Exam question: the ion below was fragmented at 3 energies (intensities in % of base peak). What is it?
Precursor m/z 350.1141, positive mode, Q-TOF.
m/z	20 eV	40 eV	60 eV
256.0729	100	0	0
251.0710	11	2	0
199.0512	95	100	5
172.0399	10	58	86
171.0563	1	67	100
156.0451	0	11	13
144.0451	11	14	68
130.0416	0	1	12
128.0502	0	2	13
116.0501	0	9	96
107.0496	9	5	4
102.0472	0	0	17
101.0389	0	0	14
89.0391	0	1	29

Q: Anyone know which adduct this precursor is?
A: [M+H]+
Q: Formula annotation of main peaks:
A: 256.0729 C13H10N3O3+, 251.0710 C16H11O3+, 172.0399 C10H6NO2+, 156.0451 C10H6NO+, 144.0451 C9H6NO+, 128.0502 C9H6N+, 116.0501 C8H6N+, 102.0472 C8H6+
Q: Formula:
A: C19H15N3O4
Q: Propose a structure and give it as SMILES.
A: Cc1nonc1NC(=O)c1oc2ccccc2c1COc1ccccc1
Q: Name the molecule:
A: N-(4-methyl-1,2,5-oxadiazol-3-yl)-3-(phenoxymethyl)-1-benzofuran-2-carboxamide
